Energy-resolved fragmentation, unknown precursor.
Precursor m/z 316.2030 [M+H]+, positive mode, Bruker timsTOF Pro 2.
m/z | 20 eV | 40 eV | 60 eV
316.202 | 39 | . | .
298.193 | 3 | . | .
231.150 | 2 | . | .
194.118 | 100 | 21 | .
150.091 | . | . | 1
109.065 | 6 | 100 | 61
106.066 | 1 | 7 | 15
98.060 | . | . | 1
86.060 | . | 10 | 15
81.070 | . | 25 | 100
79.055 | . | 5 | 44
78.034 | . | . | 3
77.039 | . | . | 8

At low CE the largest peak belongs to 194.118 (C11H16NO2+); by high CE, 81.070 (C6H9+) is largest.
For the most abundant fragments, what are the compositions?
194.118 C11H16NO2+; 109.065 C7H9O+; 106.066 C7H8N+; 86.060 C4H8NO+; 81.070 C6H9+; 79.055 C6H7+
What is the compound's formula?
C18H25N3O2
Which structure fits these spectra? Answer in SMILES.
O=C(NCCc1ccccn1)C1CCCCC1N1CCCC1=O
